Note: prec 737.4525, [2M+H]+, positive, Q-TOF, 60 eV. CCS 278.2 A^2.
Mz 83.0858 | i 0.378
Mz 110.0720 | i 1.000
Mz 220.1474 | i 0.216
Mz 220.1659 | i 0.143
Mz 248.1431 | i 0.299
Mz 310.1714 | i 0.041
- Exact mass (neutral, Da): 368.2212
- Elemental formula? C21H28N4O2
- Product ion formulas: 110.0720 C5H8N3+, 83.0858 C6H11+
- Key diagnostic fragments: 110.0720 = histidine immonium
- Canonical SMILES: Cc1ccc(CNC(=O)C(Cc2c[nH]cn2)NC(=O)C2CCCCC2)cc1
